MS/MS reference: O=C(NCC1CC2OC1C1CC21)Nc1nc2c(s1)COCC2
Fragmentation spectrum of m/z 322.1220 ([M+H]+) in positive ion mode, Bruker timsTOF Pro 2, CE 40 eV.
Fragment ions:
**ABUNDANT (above 30% of base peak)** 127.0329 [C5H7N2S+], 153.0124 [C6H5N2OS+], 157.0436 [C6H9N2OS+], 183.0230
**LESS ABUNDANT (5-30%)** 95.0857 [C7H11+], 105.0702 [C8H9+], 123.0809 [C8H11O+], 140.1075 [C8H14NO+]
**LOW ABUNDANCE (below 5%)** 67.0545 [C5H7+], 79.0544 [C6H7+], 93.0698 [C7H9+], 129.0284, 185.0194
Collision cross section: 177.2
